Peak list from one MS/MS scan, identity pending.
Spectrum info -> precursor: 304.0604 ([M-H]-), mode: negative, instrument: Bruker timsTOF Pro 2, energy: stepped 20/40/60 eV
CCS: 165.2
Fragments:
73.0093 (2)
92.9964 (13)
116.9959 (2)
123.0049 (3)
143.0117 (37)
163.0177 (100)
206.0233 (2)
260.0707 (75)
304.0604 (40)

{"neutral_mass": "305.0675", "precursor_ion": "C13H10F4NO3-", "fragments": "260.0707 C12H10F4NO-; 163.0177 C7H3F4-; 143.0117 C7H2F3-; 123.0049 C7HF2-", "neutral_losses": "CO2 (carbon dioxide) to 260.0707", "formula": "C13H11F4NO3", "rdbe": "7", "groups": "carboxylic acid; amide; benzene ring; pyrrolidine; trifluoromethyl; aryl fluoride", "smiles": "O=C(O)C1CCN(C(=O)c2cc(F)cc(C(F)(F)F)c2)C1"}
